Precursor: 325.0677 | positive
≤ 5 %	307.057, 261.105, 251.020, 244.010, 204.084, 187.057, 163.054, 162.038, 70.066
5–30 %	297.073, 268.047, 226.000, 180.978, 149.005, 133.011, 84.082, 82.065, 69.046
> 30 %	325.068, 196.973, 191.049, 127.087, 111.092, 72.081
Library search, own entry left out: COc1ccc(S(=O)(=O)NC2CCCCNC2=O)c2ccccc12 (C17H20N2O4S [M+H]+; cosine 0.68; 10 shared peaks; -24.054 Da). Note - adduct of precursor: [M+H]+. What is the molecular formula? C14H16N2O3S2. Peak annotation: 297.073 C13H17N2O2S2+; 226.000 C9H8NO2S2+; 196.973 C8H5O2S2+; 180.978 C8H5OS2+; 127.087 C6H11N2O+; 111.092 C6H11N2+; 82.065 C5H8N+; 72.081 C4H10N+. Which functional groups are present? lactam; sulfonamide; benzene ring; piperazine; thiophene. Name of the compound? 4-(1-benzothiophene-3-sulfonyl)-5,5-dimethylpiperazin-2-one. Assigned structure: CC1(C)CNC(=O)CN1S(=O)(=O)c1csc2ccccc12. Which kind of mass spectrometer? Bruker timsTOF Pro 2. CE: 20 eV. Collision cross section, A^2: 172.6.
